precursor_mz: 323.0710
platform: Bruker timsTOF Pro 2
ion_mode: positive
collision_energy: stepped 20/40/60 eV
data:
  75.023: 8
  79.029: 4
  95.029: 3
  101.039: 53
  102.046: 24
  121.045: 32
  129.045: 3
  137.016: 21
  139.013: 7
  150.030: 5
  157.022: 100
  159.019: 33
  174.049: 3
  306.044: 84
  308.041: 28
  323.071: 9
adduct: [M+H]+
candidate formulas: C17H13F3OS (-0.6 ppm), C14H12ClFN4O2 (+1.4 ppm), C13H15N4O2PS (-5.0 ppm), C11H22Cl2FO3P (-9.4 ppm); 96 CHNOPSFCl formulas within 10 ppm
formula: C14H12ClFN4O2
smiles: NC(=O)c1nccnc1C(=O)NCCc1ccc(F)cc1Cl
